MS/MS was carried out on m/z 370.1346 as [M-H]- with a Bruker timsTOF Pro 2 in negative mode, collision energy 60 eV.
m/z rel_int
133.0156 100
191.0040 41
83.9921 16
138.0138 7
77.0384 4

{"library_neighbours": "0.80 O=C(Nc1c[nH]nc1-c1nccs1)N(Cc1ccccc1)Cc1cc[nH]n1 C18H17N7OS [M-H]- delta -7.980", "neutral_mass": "371.1416", "candidate_formulas": "C18H27ClNO3P (+0.5 ppm), C18H21N5O2S (+0.8 ppm), C12H21ClF3N7O (-7.9 ppm), C15H31ClNO3PS (-8.6 ppm), C16H31Cl2NO2S (-9.1 ppm); 80 CHNOPSFCl formulas within 10 ppm", "formula": "C18H21N5O2S", "fragments": "191.0040 C7H3N4OS-, 83.9921 C3H2NS-, 77.0384 C6H5-", "rdbe": "11", "smiles": "CCC(O)CN(Cc1ccccc1)C(=O)Nc1c[nH]nc1-c1nccs1"}
